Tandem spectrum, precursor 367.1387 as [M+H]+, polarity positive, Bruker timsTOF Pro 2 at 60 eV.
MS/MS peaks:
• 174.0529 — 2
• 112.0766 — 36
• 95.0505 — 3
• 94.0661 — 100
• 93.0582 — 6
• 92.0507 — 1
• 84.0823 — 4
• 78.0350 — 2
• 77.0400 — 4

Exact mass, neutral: 366.1304. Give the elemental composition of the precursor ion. C17H18F3N4O2+. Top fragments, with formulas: 112.0766 C6H10NO+; 84.0823 C5H10N+. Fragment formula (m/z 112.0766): C6H10NO+. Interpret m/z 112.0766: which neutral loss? C11H8F3N3O. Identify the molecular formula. C17H17F3N4O2. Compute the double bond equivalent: 10. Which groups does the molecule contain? amide, secondary amine, benzene ring, pyrrolidine, pyrazole, trifluoromethyl. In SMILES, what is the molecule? O=C(Nc1cnn(-c2ccc(C(F)(F)F)cc2)c1)C1CC2OCCC2N1.
